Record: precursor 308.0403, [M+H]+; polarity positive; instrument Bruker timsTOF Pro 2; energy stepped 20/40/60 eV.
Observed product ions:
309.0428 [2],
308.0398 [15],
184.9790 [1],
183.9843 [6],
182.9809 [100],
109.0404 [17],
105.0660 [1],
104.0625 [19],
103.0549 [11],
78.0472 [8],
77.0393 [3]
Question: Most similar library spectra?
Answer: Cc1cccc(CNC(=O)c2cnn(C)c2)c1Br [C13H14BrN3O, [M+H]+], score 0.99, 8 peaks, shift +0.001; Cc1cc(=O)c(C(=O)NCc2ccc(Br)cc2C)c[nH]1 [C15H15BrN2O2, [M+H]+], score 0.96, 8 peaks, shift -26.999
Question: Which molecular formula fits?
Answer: C13H14BrN3O
Question: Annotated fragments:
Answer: 182.9809 C8H8Br+; 109.0404 C5H5N2O+; 104.0625 C8H8+; 103.0549 C8H7+
Question: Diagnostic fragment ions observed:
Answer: 77.0393 = phenyl
Question: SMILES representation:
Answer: Cc1ccc(Br)cc1CNC(=O)c1cnn(C)c1
